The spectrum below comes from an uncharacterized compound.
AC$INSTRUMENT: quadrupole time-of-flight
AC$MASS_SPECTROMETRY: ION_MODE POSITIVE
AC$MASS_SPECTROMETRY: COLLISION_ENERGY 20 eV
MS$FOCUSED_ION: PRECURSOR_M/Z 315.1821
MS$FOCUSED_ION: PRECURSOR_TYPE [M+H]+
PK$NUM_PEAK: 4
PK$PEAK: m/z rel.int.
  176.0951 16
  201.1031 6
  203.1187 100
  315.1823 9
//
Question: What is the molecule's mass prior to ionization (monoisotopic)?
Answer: 314.1743
Question: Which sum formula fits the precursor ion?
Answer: C17H23N4O2+
Question: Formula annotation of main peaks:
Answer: 203.1187 C12H15N2O+; 201.1031 C12H13N2O+; 176.0951 C10H12N2O+
Question: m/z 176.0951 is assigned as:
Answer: C10H12N2O+
Question: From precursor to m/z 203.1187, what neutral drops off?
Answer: C5H8N2O
Question: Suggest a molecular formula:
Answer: C17H22N4O2
Question: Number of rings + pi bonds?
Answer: 9
Question: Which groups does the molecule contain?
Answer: amide, aniline nitrogen, benzene ring
Question: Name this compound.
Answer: 1-[5-({1-[3-(propan-2-yl)-1,2,4-oxadiazol-5-yl]ethyl}amino)-2,3-dihydro-1H-indol-1-yl]ethan-1-one
Question: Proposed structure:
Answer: N(c1ccc2c(c1)CCN2C(C)=O)C(C)c1nc(C(C)C)no1
